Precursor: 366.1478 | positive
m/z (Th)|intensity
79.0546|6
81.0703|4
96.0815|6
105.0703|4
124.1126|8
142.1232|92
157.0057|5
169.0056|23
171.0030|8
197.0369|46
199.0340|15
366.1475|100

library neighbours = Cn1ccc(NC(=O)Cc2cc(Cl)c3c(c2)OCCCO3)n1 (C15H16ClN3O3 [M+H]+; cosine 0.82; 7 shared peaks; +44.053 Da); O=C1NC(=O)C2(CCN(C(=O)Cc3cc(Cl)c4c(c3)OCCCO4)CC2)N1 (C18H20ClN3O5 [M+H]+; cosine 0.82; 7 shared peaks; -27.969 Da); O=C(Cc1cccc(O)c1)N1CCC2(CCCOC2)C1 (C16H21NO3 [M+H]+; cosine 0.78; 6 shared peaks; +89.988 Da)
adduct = [M+H]+
candidate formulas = C10H23N9O2S2 (-3.0 ppm), C19H24ClNO4 (+3.1 ppm), C15H28NO5PS (-5.6 ppm); 82 CHNOPSFCl formulas within 10 ppm
formula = C19H24ClNO4
fragments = 197.0369 C10H10ClO2+; 169.0056 C8H6ClO2+; 142.1232 C8H16NO+; 124.1126 C8H14N+; 96.0815 C6H10N+
smiles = O=C(Cc1cc(Cl)c2c(c1)OCCCO2)N1CCCC2COCCC21
instrument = Bruker timsTOF Pro 2
collision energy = 20/40/60 eV combined
ccs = 192.0
